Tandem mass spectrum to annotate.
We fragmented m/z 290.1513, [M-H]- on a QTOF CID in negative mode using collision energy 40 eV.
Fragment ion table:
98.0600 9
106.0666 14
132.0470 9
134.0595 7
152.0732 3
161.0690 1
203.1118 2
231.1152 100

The [M-H]- assignment implies a neutral mass of 290.1513 + 1.0073 = 291.1586 Da.
Formula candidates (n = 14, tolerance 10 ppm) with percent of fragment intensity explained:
C15H21N3O3 +1.0 ppm, 93%
C9H22N7O2P +4.5 ppm, 89%
C8H18FN9O2 +6.3 ppm, 94%
Parsimony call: C15H21N3O3 (+1.0 ppm, RDBE 7) beats C8H18FN9O2, which covers the fragments equally but needs more heteroatom kinds.
Given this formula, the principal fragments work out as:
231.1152 C13H15N2O2-, loss of C2H5NO
152.0732 C8H10NO2-, loss of C7H10N2O
132.0470 C8H6NO-, loss of C7H14N2O2
106.0666 C7H8N-, loss of C8H12N2O3
Cleaved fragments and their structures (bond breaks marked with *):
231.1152 *C1(O)CCCN(C(=O)c2cc[nH]c2C2CC2)C1
132.0470 *C(=O)c1cc[nH]c1C1CC1
106.0666 *c1cc[nH]c1C1CC1
Identified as NC(=O)CC1(O)CCCN(C(=O)c2cc[nH]c2C2CC2)C1 (molecular formula C15H21N3O3).
Isomeric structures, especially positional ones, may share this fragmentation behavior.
